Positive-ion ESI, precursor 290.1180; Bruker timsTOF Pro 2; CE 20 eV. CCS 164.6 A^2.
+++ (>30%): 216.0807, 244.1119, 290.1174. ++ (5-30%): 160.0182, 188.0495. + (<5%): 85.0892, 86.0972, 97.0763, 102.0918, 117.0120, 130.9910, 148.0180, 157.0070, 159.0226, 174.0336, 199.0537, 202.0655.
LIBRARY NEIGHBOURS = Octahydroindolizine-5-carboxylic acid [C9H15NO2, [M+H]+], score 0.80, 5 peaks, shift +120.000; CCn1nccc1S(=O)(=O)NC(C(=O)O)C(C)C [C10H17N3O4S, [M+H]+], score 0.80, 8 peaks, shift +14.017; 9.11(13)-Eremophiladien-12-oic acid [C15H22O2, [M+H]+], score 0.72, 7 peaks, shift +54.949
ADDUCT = [M+H]+
FORMULA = C11H19N3O4S
RDBE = 4
SMILES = CCn1nccc1S(=O)(=O)NC(CC(C)C)C(=O)O
